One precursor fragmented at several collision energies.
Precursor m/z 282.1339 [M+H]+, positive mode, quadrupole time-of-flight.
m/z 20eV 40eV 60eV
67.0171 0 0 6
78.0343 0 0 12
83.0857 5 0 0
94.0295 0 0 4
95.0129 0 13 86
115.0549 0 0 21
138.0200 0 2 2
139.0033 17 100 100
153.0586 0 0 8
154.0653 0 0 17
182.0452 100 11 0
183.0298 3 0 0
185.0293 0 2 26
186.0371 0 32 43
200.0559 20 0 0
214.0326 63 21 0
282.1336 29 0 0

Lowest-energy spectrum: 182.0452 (C8H8NO4+) on top. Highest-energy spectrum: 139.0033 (C6H3O4+) on top.
{"fragments": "200.0559 C8H10NO5+; 182.0452 C8H8NO4+; 154.0653 C11H8N+; 139.0033 C6H3O4+; 95.0129 C5H3O2+; 78.0343 C5H4N+", "formula": "C14H19NO5", "smiles": "CC(C)CC1COCCN1C(=O)c1ccc(C(=O)O)o1"}
